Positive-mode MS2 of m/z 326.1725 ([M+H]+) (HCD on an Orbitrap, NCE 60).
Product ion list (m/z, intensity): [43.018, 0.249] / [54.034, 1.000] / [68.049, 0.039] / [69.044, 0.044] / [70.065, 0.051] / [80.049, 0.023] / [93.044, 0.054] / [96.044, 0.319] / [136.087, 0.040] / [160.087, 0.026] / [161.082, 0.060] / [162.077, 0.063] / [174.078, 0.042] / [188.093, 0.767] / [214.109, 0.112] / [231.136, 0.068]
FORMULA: C16H19N7O
SMILES: Cc1oncc1CN1CCN(c2cc(-n3cccn3)ncn2)CC1
